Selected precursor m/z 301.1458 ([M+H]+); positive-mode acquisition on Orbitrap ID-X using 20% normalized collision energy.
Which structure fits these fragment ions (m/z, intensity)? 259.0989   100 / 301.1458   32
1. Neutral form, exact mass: 300.1386
2. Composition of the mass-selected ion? C16H18FN4O+
3. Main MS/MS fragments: 259.0989 C13H12FN4O+
4. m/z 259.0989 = C13H12FN4O+
5. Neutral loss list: C3H6 (propene) to 259.0989
6. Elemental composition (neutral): C16H17FN4O
7. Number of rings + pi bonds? 10
8. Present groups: benzene ring, pyrazole, aryl fluoride
9. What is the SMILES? Cc1nnc(OC(C)C)c2nn(-c3ccccc3F)c(C)c12
